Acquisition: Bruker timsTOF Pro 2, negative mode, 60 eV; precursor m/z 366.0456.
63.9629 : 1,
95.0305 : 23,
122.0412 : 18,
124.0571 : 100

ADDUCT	[M-H]-
NEUTRAL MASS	367.0526
FORMULA	C16H14FNO6S
FRAGMENTS	124.0571 C7H7FN-; 122.0412 C7H5FN-; 95.0305 C6H4F-
SMILES	c1cc(F)ccc1N(C)S(=O)(=O)c1cc2c(c(C(=O)O)c1)OCCO2
